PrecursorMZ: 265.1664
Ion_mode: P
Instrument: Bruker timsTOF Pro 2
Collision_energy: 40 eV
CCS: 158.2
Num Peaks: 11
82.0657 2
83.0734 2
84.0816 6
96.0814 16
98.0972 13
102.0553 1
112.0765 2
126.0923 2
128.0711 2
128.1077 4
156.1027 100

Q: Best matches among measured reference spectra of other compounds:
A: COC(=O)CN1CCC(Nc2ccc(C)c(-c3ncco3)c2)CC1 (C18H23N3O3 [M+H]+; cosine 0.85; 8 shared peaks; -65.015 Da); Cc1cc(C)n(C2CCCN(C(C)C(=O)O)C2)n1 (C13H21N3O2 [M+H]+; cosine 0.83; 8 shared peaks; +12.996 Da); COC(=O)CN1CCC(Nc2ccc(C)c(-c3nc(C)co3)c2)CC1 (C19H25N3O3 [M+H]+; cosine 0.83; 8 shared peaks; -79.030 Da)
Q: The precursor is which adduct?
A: [M+H]+
Q: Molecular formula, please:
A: C13H20N4O2
Q: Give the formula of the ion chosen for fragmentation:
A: C13H21N4O2+
Q: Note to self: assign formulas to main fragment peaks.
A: 156.1027 C8H14NO2+; 128.1077 C7H14NO+; 98.0972 C6H12N+; 96.0814 C6H10N+; 84.0816 C5H10N+
Q: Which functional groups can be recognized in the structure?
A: amide, methoxy, pyrrolidine
Q: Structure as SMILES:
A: COCC(=O)N1CCCC1Cn1cc(C2CC2)nn1
